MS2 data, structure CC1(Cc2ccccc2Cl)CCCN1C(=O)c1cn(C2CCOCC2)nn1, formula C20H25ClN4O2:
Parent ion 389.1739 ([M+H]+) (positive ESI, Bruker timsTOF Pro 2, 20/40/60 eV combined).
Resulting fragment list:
# m/z, rel. int.
125.0162, 31
151.0319, 10
154.0871, 6
197.1050, 5
209.1040, 6
210.1061, 7
361.1695, 9
389.1744, 100
